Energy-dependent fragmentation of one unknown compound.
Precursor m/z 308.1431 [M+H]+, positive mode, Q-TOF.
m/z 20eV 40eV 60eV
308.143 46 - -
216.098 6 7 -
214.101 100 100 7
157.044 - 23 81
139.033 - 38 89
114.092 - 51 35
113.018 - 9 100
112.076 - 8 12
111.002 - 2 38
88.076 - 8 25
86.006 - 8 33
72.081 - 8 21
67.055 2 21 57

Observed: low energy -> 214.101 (C9H16N3OS+) base peak; high energy -> 113.018 (C4H5N2S+) base peak.
1. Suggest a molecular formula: C15H21N3O2S
2. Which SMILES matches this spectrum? CN1CCOC(CN(C(=O)C2CC=CC2)c2nccs2)C1
